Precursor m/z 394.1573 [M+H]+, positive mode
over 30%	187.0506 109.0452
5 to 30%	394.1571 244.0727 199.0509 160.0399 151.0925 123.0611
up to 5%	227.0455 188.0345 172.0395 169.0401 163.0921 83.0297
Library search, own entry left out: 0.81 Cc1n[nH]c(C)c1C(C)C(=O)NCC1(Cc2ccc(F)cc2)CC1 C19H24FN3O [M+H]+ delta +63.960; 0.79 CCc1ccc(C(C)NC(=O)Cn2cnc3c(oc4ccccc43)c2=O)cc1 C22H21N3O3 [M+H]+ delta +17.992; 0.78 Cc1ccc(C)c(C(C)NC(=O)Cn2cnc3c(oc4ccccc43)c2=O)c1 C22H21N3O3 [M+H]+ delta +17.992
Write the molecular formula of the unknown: C22H20FN3O3
Give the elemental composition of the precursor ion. C22H21FN3O3+
What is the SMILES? CC(C)C(NC(=O)Cn1cnc2c(oc3ccccc32)c1=O)c1ccc(F)cc1
Instrument: Bruker timsTOF Pro 2
Which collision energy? 40 eV
Collision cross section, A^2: 196.9
